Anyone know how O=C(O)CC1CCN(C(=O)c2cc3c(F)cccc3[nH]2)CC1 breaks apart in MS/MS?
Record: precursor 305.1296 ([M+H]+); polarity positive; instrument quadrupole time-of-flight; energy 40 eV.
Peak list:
mass_to_charge = [79.0553, 81.0710, 82.0667, 83.0504, 85.0661, 95.0500, 105.0343, 107.0302, 109.0656, 124.0765, 126.0921, 128.0715, 134.0409, 144.1025, 152.0710, 162.0355]
i = [10, 30, 45, 4, 29, 8, 4, 15, 6, 10, 21, 6, 30, 45, 11, 100]
